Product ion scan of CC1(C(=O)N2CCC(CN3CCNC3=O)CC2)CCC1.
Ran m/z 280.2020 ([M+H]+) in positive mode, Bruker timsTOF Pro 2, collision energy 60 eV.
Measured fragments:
- ++ (5 to 30%): 68.051 [C4H6N+]; 79.055 [C6H7+]; 80.050 [C5H6N+]; 96.081 [C6H10N+]; 167.118 [C9H15N2O+]
- +++ (over 30%): 69.070 [C5H9+]; 98.097 [C6H12N+]; 99.056 [C4H7N2O+]
